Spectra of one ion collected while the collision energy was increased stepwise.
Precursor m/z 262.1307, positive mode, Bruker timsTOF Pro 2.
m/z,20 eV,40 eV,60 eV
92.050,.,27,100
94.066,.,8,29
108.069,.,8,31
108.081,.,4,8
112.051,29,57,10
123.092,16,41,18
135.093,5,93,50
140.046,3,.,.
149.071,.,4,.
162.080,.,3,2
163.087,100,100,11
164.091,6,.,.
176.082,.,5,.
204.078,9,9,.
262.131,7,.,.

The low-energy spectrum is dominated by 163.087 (C9H11N2O+), the high-energy spectrum by 92.050 (C6H6N+).
Adduct:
[M+H]+
Top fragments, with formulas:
163.087 C9H11N2O+; 135.093 C8H11N2+; 123.092 C7H11N2+; 112.051 C4H6N3O+; 108.069 C6H8N2+; 94.066 C6H8N+; 92.050 C6H6N+
Empirical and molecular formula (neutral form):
C12H15N5O2
What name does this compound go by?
N-methyl-2-(4-methyl-5-oxo-4,5-dihydro-1H-1,2,4-triazol-1-yl)-N-(5-methylpyridin-2-yl)acetamide
Identify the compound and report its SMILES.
Cc1ccc(N(C)C(=O)Cn2ncn(C)c2=O)nc1
